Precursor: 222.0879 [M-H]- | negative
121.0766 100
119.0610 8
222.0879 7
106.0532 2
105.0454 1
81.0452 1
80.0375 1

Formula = C10H13N3O3
Fragments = 121.0766 C7H9N2-; 119.0610 C7H7N2-
Smiles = CN1C(=O)CC(C(=O)O)C1c1ccnn1C
Instrument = Orbitrap ID-X
Collision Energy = NCE 30
